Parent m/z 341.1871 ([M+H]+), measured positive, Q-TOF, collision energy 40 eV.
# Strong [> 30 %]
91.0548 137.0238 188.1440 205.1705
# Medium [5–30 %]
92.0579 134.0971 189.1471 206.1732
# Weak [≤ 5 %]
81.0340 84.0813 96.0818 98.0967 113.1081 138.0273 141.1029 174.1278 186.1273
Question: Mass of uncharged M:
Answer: 340.1787
Question: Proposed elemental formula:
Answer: C20H24N2O3
Question: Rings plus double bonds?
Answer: 10
Question: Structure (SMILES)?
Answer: c1(CN2CCCC(CNC(=O)c3ccc(O)cc3O)C2)ccccc1
